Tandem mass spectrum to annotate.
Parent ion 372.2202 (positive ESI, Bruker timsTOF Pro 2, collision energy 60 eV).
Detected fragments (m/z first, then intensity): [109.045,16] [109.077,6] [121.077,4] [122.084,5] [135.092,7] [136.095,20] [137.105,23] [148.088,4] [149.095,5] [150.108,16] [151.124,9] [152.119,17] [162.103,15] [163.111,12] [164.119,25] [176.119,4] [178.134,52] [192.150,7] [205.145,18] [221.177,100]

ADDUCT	[M+H]+
NEUTRAL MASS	371.2121
FRAGMENTS	178.134 C10H16N3+, 135.092 C8H11N2+, 121.077 C7H9N2+, 109.045 C7H6F+
FORMULA	C20H26FN5O
GROUPS	urea; benzene ring; piperazine; pyrimidine; aryl fluoride
SMILES	Cc1cc(N2CCN(C(=O)NCc3ccc(F)cc3)CC2)nc(C(C)C)n1
